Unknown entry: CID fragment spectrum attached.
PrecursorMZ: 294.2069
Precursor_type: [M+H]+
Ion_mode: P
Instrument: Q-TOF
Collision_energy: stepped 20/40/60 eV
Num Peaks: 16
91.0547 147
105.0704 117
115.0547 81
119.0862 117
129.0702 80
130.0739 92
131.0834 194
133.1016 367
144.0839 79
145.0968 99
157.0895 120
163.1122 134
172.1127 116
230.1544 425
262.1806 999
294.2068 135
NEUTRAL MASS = 293.1991
PRECURSOR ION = C17H28NO3+
FRAGMENTS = 262.1806 C16H24NO2+, 230.1544 C15H20NO+, 163.1122 C11H15O+, 133.1016 C10H13+, 91.0547 C7H7+
NEUTRAL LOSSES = CH4O (methanol) to 262.1806
DIAGNOSTIC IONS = 91.0547 = benzyl/tropylium
FORMULA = C17H27NO3
RDBE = 5
GROUPS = methoxy, tertiary amine, benzene ring, morpholine
SMILES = COC(CN1CC(c2cc(C)ccc2C)OCC1C)OC
